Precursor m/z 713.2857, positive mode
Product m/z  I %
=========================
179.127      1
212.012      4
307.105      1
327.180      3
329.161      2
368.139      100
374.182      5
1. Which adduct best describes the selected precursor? [2M+Na]+
2. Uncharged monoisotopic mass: 345.1489
3. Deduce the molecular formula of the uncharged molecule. C18H20FN3O3
4. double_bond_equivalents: 10
5. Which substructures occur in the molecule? amide, lactam, benzene ring, pyridine, aryl fluoride
6. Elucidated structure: O=C1CCN(C(=O)c2cc3cc(F)ccc3nc2O)CCCCCN1
7. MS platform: Bruker timsTOF Pro 2
8. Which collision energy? 60 eV
9. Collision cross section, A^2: 247.6
